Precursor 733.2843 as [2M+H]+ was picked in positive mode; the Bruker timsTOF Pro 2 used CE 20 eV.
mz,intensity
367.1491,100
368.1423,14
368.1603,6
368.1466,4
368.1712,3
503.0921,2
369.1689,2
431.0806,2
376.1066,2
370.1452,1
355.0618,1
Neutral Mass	366.1403
Formula	C15H21F3N2O5
